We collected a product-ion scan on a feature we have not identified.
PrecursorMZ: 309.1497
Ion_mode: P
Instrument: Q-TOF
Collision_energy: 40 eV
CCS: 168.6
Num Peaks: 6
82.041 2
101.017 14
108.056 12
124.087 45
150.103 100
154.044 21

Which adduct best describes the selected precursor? [M+H]+
What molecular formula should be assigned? C13H20N6OS
Structure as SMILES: COC(C)c1nsc(NC(C)c2nnc3n2CCCC3)n1
